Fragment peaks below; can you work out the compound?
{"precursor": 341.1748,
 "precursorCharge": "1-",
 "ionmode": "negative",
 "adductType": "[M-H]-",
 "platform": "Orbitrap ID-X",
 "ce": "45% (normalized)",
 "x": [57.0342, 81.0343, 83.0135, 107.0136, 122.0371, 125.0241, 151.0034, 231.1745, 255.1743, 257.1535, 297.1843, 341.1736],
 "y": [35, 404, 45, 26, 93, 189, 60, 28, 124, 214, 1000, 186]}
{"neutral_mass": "342.1831", "precursor_ion": "C21H25O4-", "fragments": "297.1843 C20H25O2-, 151.0034 C7H3O4-, 125.0241 C6H5O3-, 122.0371 C7H6O2-, 81.0343 C5H5O-", "formula": "C21H26O4", "rdbe": "9", "class": "Organic oxygen compounds > Organooxygen compounds > Carbonyl compounds", "np_class": "Polyketides; Phloroglucinols", "groups": "ketone; phenol; benzene ring; long alkyl chain", "smiles": "O=C(CCCCCCCCc1ccccc1)c1c(O)cc(O)cc1O", "name": "9-phenyl-1-(2,4,6-trihydroxyphenyl)nonan-1-one", "reported_from": "Knema austrosiamensis, Horsfieldia glabra"}
